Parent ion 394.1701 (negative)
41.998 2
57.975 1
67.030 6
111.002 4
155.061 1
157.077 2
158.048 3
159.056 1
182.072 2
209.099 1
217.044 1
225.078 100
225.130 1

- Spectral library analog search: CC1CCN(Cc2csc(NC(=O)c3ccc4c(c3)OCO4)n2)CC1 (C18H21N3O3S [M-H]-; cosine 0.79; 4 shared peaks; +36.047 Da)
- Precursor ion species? [M-H]-
- Predicted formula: C21H25N5OS
- Characteristic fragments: 41.998 = cyanate
- Propose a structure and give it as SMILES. O=C(Nc1nc(CN2CCCC(C)C2)cs1)c1cccc(Cn2ccnc2)c1
- Instrument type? Orbitrap ID-X
- CE: NCE 60%
